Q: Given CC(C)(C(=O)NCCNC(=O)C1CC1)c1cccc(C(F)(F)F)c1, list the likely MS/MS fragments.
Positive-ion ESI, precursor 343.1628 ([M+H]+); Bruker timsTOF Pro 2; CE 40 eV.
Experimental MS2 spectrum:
strong (>30%): 112.0759 [C6H10NO+] 159.0420 187.0734 [C10H10F3+] 258.1106 [C13H15F3NO+]
medium (5-30%): 69.0331 [C4H5O+] 111.0918 [C6H11N2+] 238.1038 [C13H14F2NO+]
weak (<5%): 72.0440 [C3H6NO+] 257.1264 [C13H16F3N2+]
Collision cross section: 183.9
